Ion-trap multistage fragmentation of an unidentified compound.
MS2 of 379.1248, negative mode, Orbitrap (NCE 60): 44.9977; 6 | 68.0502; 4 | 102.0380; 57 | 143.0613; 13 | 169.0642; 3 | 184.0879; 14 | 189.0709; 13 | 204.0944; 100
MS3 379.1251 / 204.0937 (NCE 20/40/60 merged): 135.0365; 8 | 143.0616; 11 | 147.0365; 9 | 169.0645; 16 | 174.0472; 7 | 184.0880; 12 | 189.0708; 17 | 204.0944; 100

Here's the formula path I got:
C17H20FN4O3S-, minus C6H9NO3S gives C11H11FN3-
ADDUCT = [M+HCOO]-
FORMULA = C16H19FN4OS
SMILES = Cc1cc(C)n(-c2ccc(NC(=O)N3CCSCC3)cc2F)n1
